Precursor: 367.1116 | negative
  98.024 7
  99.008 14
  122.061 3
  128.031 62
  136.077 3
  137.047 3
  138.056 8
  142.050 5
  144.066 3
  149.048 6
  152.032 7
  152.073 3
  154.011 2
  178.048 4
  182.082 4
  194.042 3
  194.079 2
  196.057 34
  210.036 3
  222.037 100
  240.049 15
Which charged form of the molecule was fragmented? [M-H]-. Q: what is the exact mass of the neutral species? 368.1184. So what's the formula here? C17H18F2N2O5. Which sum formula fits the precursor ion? C17H17F2N2O5-. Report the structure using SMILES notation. O=C(O)CC1CN(C(=O)C2CC(=O)N(c3cc(F)cc(F)c3)C2)CCO1. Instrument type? Bruker timsTOF Pro 2. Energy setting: 40 eV. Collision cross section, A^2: 191.7.
